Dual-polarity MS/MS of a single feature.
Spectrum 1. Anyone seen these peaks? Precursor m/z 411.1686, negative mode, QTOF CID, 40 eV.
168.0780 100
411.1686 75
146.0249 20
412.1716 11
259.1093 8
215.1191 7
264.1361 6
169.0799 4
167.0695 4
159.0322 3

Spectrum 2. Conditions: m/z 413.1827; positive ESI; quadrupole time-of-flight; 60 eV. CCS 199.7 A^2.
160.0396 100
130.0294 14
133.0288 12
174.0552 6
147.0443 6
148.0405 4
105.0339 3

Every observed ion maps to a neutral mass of 412.1759 from 411.1686 as [M-H]-, 412.1754 from 413.1827 as [M+H]+.
{"formula": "C21H24N4O5", "fragments": "from the [M-H]- precursor, 264.1361 C13H18N3O3-; 259.1093 C14H15N2O3-; 215.1191 C13H15N2O-; 168.0780 C7H10N3O2-; 146.0249 C8H4NO2-", "smiles": "CC(C)CC(C(=O)N1CCC2(CC1)NC(=O)NC2=O)N1C(=O)c2ccccc2C1=O"}
